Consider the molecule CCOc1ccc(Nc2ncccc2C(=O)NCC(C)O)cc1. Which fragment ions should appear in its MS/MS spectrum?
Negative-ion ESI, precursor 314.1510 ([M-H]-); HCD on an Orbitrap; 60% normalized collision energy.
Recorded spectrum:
183.0560 100
93.0453 48
184.0638 45
137.0352 34
120.0450 33
41.9981 9
121.0528 7
182.0483 7
